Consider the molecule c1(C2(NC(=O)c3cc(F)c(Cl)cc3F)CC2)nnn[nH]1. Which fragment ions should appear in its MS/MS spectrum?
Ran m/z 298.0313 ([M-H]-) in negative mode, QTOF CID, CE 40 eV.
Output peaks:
strong (>30%): 126.9762 146.9822
medium (5-30%): 166.9816 187.0324 199.0318 223.0088
weak (<5%): 134.0053 210.0000 235.0098
Ion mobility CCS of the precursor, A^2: 164.0
